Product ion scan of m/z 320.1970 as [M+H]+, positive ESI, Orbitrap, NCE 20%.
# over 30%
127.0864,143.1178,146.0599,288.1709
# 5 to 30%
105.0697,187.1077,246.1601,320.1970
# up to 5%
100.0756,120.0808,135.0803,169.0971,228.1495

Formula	C17H25N3O3
Smiles	COCc1ccccc1CNC(=O)N1CCCN(C(C)=O)CC1
Name	4-acetyl-N-{[2-(methoxymethyl)phenyl]methyl}-1,4-diazepane-1-carboxamide
